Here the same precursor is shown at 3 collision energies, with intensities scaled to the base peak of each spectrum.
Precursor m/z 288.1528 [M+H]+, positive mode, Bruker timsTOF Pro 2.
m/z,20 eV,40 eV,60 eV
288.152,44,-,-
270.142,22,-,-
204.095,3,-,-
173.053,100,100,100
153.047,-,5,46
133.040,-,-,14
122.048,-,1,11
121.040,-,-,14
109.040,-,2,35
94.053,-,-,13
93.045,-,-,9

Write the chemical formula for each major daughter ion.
270.142 C13H18F2N3O+, 173.053 C7H7F2N2O+, 133.040 C7H5N2O+, 122.048 C6H6N2O+, 121.040 C6H5N2O+, 109.040 C5H5N2O+, 94.053 C5H6N2+
Neutral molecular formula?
C13H19F2N3O2
State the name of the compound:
rac-1-(2,2-difluoroethyl)-N-[(1R,2R)-2-hydroxycyclopentyl]-N,3-dimethyl-1H-pyrazole-4-carboxamide
Structural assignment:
Cc1nn(CC(F)F)cc1C(=O)N(C)C1CCCC1O
